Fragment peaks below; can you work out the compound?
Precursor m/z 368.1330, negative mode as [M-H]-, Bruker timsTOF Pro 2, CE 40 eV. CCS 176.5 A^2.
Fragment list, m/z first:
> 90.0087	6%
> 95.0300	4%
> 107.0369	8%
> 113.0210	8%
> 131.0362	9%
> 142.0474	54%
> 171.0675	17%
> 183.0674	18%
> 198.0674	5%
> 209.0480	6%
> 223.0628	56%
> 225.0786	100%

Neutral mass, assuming [M-H]-: 368.1330 + 1.0073 = 369.1403 Da.
Formula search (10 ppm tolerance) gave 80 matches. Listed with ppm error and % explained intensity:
C19H17F2N5O +0.4 ppm, 93%
C15H22F3NO6 +1.0 ppm, 88%
C16H23F4NO2S +4.6 ppm, 93%
Coverage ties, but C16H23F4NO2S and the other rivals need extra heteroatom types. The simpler C19H17F2N5O is right (+0.4 ppm; RDBE 13).
Can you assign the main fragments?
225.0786 C12H9N4O-, loss of C7H7F2N
223.0628 C12H7N4O-, loss of C7H9F2N
183.0674 C10H7N4-, loss of C9H9F2NO
171.0675 C9H7N4-, loss of C10H9F2NO
142.0474 C7H6F2N-, loss of C12H10N4O
Cleaved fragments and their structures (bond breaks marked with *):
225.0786 *C(=O)CCc1c(C)nc2c(C#N)cnn2c1C
183.0674 *Cc1c(C)nc2c(C#N)cnn2c1C
171.0675 *c1c(C)nc2c(C#N)cnn2c1C
142.0474 *N(C)c1cc(F)ccc1F
Structure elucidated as Cc1nc2c(C#N)cnn2c(C)c1CCC(=O)N(C)c1cc(F)ccc1F; its formula is C19H17F2N5O.
